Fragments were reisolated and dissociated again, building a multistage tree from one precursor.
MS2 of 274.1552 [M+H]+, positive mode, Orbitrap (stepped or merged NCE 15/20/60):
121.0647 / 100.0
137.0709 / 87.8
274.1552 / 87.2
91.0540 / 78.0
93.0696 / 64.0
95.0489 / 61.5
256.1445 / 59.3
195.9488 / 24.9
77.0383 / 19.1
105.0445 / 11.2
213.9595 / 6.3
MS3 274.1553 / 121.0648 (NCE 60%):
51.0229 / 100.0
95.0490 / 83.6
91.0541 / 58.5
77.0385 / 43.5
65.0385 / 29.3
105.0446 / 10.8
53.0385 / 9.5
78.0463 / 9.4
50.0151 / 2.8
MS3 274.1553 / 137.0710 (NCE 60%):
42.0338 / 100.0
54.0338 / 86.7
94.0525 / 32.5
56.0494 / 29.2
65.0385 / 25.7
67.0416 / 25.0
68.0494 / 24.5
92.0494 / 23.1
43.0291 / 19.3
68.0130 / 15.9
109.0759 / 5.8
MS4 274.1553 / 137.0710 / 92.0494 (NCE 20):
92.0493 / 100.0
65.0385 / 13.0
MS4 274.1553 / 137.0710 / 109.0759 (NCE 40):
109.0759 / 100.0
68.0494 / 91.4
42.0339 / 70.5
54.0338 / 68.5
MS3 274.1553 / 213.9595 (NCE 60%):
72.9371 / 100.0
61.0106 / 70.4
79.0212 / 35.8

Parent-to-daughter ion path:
C15H20N3O2+, minus C7H11N3O gives C8H9O+
C15H20N3O2+, minus C8H11NO gives C7H9N2O+, minus CH3NO gives C6H6N+
C15H20N3O2+, minus C8H11NO gives C7H9N2O+, minus CO gives C6H9N2+
Which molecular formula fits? C15H19N3O2. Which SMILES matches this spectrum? CCc1nn(C)cc1C(=O)NCc1ccc(CO)cc1.
